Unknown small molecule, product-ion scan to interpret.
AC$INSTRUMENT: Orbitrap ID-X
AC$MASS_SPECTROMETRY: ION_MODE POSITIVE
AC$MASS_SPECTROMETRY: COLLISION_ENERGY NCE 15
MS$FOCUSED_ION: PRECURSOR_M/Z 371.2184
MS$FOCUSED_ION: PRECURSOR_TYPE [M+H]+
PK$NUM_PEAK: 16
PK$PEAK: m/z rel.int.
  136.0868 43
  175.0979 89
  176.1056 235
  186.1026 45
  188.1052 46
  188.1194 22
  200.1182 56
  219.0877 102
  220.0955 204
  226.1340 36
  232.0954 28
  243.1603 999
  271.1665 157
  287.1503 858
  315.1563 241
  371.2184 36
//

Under [M+H]+, neutral M equals 371.2184 - 1.0073 = 370.2111 Da.
Got 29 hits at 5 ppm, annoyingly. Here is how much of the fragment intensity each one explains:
C19H26N6O2 -1.6 ppm, 100%
C10H28FN10O2P -1.9 ppm, 98%
C11H28ClFN10O -2.4 ppm, 53%
C17H25F3N6 +5.0 ppm, 48%
On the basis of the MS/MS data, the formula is C19H26N6O2 (-1.6 ppm; 10 rings and double bonds).
Main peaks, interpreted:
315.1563 C15H19N6O2+, loss of butene (C4H8)
271.1665 C14H19N6+, loss of a Boc group, as isobutene + CO2 (C5H8O2)
200.1182 C12H14N3+, loss of C7H13N3O2
186.1026 C11H12N3+, loss of C8H15N3O2
Each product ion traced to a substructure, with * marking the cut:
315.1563 *OC(=O)N1CCN(c2cccc(-n3cc(C4CC4)nn3)n2)CC1
271.1665 *N1CCN(c2cccc(-n3cc(C4CC4)nn3)n2)CC1
All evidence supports C19H26N6O2 with the connectivity C1(c2cn(-c3cccc(N4CCN(C(=O)OC(C)(C)C)CC4)n3)nn2)CC1.
